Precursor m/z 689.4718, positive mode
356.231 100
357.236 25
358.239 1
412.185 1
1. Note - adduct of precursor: [2M+Na]+
2. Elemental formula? C19H31N3O2
3. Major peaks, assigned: 356.231 C19H31N3NaO2+
4. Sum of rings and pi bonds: 6
5. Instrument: Bruker timsTOF Pro 2
6. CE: 20 eV
7. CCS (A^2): 261.1
